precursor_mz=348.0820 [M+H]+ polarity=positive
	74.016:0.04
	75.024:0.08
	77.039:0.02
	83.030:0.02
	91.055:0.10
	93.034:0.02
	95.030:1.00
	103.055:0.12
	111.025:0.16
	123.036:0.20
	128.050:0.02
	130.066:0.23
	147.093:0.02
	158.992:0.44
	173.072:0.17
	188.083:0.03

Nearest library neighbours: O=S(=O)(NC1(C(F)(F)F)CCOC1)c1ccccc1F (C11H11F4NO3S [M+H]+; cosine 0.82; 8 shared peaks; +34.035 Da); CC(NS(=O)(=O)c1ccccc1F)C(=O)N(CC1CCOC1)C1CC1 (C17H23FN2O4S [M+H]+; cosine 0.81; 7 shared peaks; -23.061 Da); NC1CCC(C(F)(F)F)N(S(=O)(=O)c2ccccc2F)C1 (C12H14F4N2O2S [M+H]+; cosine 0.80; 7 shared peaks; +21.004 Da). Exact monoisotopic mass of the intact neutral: 347.0740. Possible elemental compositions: C16H14FN3O3S (+2.1 ppm), C12H18F4NO2PS (+4.4 ppm), C15H17Cl2F2N3 (-5.9 ppm), C9H15F2N3O9 (-8.4 ppm), C21H14ClNO2 (+9.8 ppm); 102 CHNOPSFCl formulas within 10 ppm. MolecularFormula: C16H14FN3O3S. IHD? 11. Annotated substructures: sulfonamide; benzene ring; aryl fluoride. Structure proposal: O=S(=O)(Nc1nnc(CCc2ccccc2)o1)c1ccccc1F. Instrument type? Bruker timsTOF Pro 2. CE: 40 eV. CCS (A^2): 172.7.
